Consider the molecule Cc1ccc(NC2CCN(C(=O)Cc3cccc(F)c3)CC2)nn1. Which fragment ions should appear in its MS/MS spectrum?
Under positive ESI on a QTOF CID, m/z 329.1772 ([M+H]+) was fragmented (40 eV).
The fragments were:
82.0655 0.052 C5H8N+
84.0813 0.913 C5H10N+
109.0454 0.750 C7H6F+
110.0721 1.000
122.0719 0.115
148.0874 0.054 C8H10N3+
176.1187 0.108 C10H14N3+
193.1454 0.093
220.1137 0.062 C13H15FNO+
228.0928 0.021
329.1777 0.113 C18H22FN4O+
